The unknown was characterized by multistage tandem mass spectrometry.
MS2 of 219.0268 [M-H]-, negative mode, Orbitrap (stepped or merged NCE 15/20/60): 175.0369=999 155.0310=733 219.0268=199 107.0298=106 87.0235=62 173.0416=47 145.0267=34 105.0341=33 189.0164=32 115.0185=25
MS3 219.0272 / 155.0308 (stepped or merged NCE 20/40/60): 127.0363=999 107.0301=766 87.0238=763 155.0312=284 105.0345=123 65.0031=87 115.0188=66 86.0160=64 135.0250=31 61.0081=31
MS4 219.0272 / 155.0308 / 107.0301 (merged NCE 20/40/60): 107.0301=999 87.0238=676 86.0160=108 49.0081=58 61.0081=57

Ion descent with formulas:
C9H6F3O3-, minus CHFO2 gives C8H5F2O-, minus CHFO gives C7H4F-
Formula: C9H7F3O3
Smiles: O=C(O)C(O)c1cccc(C(F)(F)F)c1
Name: 3-(Trifluoromethyl)mandelic acid
